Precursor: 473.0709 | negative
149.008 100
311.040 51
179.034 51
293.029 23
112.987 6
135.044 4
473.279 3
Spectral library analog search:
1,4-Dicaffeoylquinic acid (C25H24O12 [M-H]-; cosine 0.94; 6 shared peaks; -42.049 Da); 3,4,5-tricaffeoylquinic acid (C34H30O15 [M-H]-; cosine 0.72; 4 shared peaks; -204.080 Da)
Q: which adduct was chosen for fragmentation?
[M-H]-
Possible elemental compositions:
C19H24ClN2O6PS (+0.1 ppm), C18H26Cl2F2N2O2S2 (+0.2 ppm), C16H16F2N6O7S (+2.6 ppm), C22H18O12 (-3.5 ppm); 235 CHNOPSFCl formulas within 5 ppm
Elemental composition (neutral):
C22H18O12
Can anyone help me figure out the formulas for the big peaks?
311.040 C13H11O9-, 293.029 C13H9O8-, 179.034 C9H7O4-, 149.008 C4H5O6-, 135.044 C8H7O2-, 112.987 C4HO4-
Identify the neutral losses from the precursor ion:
C9H6O3 (a caffeoyl unit) to 311.040
RDBE:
14
Biosynthesis-based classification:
Shikimates and Phenylpropanoids / Phenylpropanoids (C6-C3)
Identify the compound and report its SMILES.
O=C(C=Cc1ccc(O)c(O)c1)OC(C(=O)O)C(OC(=O)C=Cc1ccc(O)c(O)c1)C(=O)O
What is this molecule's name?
Chicoric acid
Predominant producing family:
Asteraceae
Instrument:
Orbitrap ID-X
Collision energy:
NCE 20%
